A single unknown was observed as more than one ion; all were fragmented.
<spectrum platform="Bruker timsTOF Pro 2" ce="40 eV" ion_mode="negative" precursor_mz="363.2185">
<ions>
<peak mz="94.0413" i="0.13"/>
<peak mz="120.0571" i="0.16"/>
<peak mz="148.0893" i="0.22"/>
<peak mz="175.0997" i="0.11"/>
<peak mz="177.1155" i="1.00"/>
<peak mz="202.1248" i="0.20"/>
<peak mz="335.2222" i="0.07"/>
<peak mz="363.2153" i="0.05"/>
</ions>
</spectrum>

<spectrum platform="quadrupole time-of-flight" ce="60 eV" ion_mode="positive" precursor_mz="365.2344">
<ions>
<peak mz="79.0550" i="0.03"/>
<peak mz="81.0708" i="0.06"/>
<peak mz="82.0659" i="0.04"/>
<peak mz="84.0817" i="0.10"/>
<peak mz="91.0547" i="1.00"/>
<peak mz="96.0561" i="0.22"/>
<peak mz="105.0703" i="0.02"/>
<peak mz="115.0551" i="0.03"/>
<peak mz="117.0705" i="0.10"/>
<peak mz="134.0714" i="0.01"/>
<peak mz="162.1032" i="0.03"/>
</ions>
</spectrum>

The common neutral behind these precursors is 364.2258 from 363.2185 as [M-H]-, 364.2271 from 365.2344 as [M+H]+.
Formula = C22H28N4O
Fragments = from the [M+H]+ precursor, 117.0705 C9H9+, 96.0561 C4H6N3+, 91.0547 C7H7+, 84.0817 C5H10N+, 81.0708 C6H9+
Smiles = O=C(C1CCC(c2ccccc2)CC1)N1CCC(Nc2cccnn2)CC1
